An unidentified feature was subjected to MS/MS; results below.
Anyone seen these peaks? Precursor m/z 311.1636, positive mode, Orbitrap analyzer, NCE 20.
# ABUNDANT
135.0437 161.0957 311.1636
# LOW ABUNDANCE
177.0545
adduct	[M+H]+
neutral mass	310.1569
precursor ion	C20H23O3+
fragments	177.0545 C10H9O3+, 161.0957 C11H13O+, 135.0437 C8H7O2+
diagnostic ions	135.0437 = methylenedioxybenzyl or methoxybenzoyl
formula	C20H22O3
rdbe	10
class	Phenylpropanoids and polyketides > Linear 1,3-diarylpropanoids > Chalcones and dihydrochalcones
groups	ketone; methoxy; benzene ring
smiles	COc1ccc(C(=O)CC(=O)c2ccc(C(C)(C)C)cc2)cc1
name	Avobenzone
